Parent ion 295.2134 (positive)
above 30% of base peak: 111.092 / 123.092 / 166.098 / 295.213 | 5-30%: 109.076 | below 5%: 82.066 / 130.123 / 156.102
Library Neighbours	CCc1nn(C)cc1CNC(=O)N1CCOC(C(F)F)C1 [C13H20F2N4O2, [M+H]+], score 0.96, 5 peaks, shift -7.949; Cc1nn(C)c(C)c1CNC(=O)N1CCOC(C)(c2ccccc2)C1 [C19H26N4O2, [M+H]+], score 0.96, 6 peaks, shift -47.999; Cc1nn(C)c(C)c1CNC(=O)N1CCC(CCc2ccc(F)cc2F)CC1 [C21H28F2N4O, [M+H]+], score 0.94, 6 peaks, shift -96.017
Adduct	[M+H]+
Candidate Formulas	C8H26N10S (-0.5 ppm), C15H26N4O2 (+1.9 ppm), C14H31ClN2O2 (-4.4 ppm), C8H23FN10O (+7.1 ppm), C12H30N4O2S (-9.6 ppm); 9 CHNOPSFCl formulas within 10 ppm
Formula	C15H26N4O2
Fragments	166.098 C8H12N3O+; 123.092 C7H11N2+; 111.092 C6H11N2+; 109.076 C6H9N2+
Rdbe	5
Groups	urea; morpholine; pyrazole
Smiles	CCCC1CN(C(=O)NCc2c(C)nn(C)c2C)CCO1
Name	2-propyl-N-[(1,3,5-trimethyl-1H-pyrazol-4-yl)methyl]morpholine-4-carboxamide
Instrument	Bruker timsTOF Pro 2
Collision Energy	stepped 20/40/60 eV
Ccs	179.8
